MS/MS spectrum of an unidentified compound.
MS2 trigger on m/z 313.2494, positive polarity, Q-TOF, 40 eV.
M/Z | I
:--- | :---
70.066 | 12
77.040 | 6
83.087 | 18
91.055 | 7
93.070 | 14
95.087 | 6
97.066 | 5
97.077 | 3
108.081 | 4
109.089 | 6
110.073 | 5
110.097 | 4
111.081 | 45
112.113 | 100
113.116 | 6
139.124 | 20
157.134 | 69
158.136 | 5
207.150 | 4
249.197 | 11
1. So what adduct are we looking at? [M+H]+
2. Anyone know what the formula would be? C17H32N2O3
3. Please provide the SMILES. CCOC1CC(CO)(NC2CCCN(C(C)C)C2=O)C1(C)C
